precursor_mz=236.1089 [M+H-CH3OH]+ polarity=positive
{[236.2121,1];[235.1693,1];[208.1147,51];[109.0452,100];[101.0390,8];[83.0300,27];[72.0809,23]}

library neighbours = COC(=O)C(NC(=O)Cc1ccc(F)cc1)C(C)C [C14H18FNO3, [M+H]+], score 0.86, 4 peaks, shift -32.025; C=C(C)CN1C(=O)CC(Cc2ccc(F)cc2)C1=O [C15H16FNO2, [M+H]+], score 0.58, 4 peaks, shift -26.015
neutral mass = 267.1271
formula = C14H18FNO3
fragments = 208.1147 C12H15FNO+; 109.0452 C7H6F+; 72.0809 C4H10N+
neutral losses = CO (carbon monoxide) to 208.1147
diagnostic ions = 109.0452 = fluorobenzyl
groups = ester, amide, methoxy, benzene ring, aryl fluoride
smiles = COC(=O)C(C)(C)CNC(=O)Cc1cccc(F)c1
name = methyl 3-[2-(3-fluorophenyl)acetamido]-2,2-dimethylpropanoate
instrument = Bruker timsTOF Pro 2
collision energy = 20/40/60 eV combined
ccs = 160.7
